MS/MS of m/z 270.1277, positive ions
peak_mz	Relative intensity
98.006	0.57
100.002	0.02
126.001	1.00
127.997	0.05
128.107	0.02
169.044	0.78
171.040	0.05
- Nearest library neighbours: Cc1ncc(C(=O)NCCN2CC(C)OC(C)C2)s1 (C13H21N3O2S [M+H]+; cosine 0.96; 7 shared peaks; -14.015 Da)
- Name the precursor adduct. [M+H]+
- What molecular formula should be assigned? C12H19N3O2S
- Anyone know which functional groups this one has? amide; tertiary amine; morpholine; thiazole
- So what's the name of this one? 2-methyl-N-[2-(3-methylmorpholin-4-yl)ethyl]-1,3-thiazole-5-carboxamide
- Propose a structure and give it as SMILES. Cc1ncc(C(=O)NCCN2CCOCC2C)s1
- Instrument: Bruker timsTOF Pro 2
- Energy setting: 40 eV
- CCS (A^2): 161.3
